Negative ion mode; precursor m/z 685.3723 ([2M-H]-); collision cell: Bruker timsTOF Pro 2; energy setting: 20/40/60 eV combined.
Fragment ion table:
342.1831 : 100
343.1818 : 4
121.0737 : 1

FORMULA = C19H25N3O3
PRECURSOR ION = C38H49N6O6-
FRAGMENTS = 342.1831 C19H24N3O3-
